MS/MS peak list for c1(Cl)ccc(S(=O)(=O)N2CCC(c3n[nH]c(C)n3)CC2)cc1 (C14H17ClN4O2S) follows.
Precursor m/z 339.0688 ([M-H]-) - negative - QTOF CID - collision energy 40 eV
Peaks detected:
big peaks (above 30% of base peak): 111.0012 [C6H4Cl-]; 136.0881 [C7H10N3-]; 174.9622 [C6H4ClO2S-]; 189.9738 [C6H5ClNO2S-]
mid-size peaks (5-30%): 121.0650; 126.0111
small peaks (below 5%): 108.0566 [C5H6N3-]
Ion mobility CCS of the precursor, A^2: 175.5
